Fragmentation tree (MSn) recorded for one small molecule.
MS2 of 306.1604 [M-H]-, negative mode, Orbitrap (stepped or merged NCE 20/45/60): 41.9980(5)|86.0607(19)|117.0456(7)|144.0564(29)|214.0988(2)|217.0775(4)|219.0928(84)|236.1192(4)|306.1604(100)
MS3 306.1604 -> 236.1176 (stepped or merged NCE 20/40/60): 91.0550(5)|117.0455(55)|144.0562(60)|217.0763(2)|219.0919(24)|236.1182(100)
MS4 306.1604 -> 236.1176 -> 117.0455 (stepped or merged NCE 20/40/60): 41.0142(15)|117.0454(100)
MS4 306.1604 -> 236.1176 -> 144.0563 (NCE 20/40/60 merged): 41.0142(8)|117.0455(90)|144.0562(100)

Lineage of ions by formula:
C19H20N3O- -(C4H6O)-> C15H14N3- -(C8H9N)-> C7H5N2-
C19H20N3O- -(C4H6O)-> C15H14N3- -(C7H8)-> C8H6N3-
Q: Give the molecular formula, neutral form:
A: C19H21N3O
Q: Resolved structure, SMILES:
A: CC(C)C(=O)NC(Cc1ccccc1)c1nc2ccccc2[nH]1
Q: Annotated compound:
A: N-[1-(1H-benzimidazol-2-yl)-2-phenylethyl]-2-methylpropanamide
